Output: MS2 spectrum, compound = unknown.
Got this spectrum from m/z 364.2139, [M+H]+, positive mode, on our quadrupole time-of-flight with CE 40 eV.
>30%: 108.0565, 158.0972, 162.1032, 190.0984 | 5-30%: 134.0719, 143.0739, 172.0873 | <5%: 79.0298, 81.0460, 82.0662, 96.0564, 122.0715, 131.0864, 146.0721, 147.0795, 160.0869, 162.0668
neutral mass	363.2059
precursor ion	C21H26N5O+
fragments	190.0984 C10H12N3O+, 158.0972 C11H12N+, 108.0565 C5H6N3+
formula	C21H25N5O
rdbe	12
groups	amide; aniline nitrogen; benzene ring; indole; piperidine
smiles	Cc1cccc2c(CCNC(=O)C3CCN(c4cnccn4)CC3)c[nH]c12
name	N-[2-(7-methyl-1H-indol-3-yl)ethyl]-1-(pyrazin-2-yl)piperidine-4-carboxamide
